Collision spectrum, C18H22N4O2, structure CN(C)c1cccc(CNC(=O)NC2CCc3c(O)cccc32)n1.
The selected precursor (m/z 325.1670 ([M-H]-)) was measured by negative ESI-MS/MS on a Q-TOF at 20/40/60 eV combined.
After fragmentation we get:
103.055 : 4 C8H7- / 130.042 : 20 C7H4N3- / 131.051 : 65 C9H7O- / 148.077 : 26 C9H10NO- / 325.168 : 100 C18H21N4O2-.
